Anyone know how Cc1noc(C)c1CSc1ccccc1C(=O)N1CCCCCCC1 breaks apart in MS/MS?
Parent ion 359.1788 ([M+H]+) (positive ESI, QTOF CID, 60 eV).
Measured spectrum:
strong (>30%): 68.050 [C4H6N+] 109.011 [C6H5S+] 137.006 [C7H5OS+]
medium (5-30%): 110.061 [C6H8NO+] 114.128 [C7H16N+]
Collision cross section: 178.1
